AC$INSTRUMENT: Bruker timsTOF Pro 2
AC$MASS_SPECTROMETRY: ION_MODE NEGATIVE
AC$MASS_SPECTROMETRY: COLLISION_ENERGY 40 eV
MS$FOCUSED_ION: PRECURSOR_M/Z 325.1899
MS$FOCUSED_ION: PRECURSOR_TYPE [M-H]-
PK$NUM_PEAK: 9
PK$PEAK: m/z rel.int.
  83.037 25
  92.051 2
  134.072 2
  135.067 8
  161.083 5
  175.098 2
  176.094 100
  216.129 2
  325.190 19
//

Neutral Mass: 326.1967
Precursor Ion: C16H21N8-
Fragments: 176.094 C8H10N5-; 161.083 C8H9N4-; 135.067 C6H7N4-
Formula: C16H22N8
Rdbe: 10
Groups: aniline nitrogen, pyrimidine
Smiles: CCCc1cc(NC2CCc3nc(CC)nn3C2)n2ncnc2n1
